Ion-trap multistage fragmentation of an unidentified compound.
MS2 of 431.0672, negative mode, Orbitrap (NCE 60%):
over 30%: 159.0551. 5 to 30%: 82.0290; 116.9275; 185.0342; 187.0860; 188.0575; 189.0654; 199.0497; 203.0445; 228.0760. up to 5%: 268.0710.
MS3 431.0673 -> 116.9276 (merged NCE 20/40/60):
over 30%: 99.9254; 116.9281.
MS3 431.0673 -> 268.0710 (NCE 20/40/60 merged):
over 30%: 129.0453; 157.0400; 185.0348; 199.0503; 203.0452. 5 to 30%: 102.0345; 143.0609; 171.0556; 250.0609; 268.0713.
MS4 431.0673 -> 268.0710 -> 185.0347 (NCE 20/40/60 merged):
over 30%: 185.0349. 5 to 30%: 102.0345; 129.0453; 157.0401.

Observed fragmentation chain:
C20H17Cl2N4O3- -(C6H7Cl2N)-> C14H10N3O3- -(C4H5NO)-> C10H5N2O2-
{"adduct": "[M+Cl]-", "formula": "C20H17ClN4O3", "smiles": "O=C(Cn1c(=O)cnc2cc(C(=O)NC3CC3)ccc21)Nc1ccc(Cl)cc1"}
